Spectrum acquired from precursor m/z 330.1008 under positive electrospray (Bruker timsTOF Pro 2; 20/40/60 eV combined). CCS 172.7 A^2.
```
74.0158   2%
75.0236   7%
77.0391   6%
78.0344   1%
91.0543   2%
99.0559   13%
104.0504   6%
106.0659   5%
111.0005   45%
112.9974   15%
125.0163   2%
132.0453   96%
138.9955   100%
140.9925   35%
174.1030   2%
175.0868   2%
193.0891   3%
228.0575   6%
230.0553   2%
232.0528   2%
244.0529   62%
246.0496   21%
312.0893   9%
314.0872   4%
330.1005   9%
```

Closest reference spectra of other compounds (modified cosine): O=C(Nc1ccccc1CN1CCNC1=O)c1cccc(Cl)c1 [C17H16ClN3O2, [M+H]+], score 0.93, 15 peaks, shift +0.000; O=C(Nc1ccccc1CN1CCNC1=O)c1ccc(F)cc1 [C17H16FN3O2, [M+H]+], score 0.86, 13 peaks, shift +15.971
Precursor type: [M+H]+
Candidate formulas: C17H16ClN3O2 (+1.3 ppm), C12H21F2NO3S2 (+1.3 ppm), C12H22ClFNO4P (-7.2 ppm), C10H15N7O4S (+8.8 ppm); 61 CHNOPSFCl formulas within 10 ppm
Best-fit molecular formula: C17H16ClN3O2
Composition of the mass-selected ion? C17H17ClN3O2+
Which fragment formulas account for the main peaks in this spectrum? 312.0893 C17H15ClN3O+; 244.0529 C14H11ClNO+; 138.9955 C7H4ClO+; 132.0453 C8H6NO+; 111.0005 C6H4Cl+; 99.0559 C4H7N2O+; 77.0391 C6H5+; 75.0236 C6H3+
Suggested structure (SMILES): O=C(Nc1ccccc1CN1CCNC1=O)c1ccccc1Cl
